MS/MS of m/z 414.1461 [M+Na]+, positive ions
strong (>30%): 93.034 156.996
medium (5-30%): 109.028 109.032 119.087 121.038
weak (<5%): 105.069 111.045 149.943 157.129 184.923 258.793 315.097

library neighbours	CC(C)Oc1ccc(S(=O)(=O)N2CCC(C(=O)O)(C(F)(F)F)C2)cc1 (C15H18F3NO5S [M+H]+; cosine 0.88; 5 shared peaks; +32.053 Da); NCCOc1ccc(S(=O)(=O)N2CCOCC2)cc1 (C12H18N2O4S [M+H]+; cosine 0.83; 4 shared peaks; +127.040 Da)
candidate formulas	C19H25N3O4S (+0.8 ppm), C16H29ClF3NO2S (+2.3 ppm), C22H24F3NS (-3.3 ppm); 106 CHNOPSFCl formulas within 10 ppm
formula	C19H25N3O4S
precursor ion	C19H25N3NaO4S+
groups	sulfonamide; benzene ring
smiles	CC(C)Oc1ccc(S(=O)(=O)NC2(c3noc(C4CC4)n3)CCCC2)cc1
instrument	Bruker timsTOF Pro 2
collision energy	60 eV
ccs	206.8
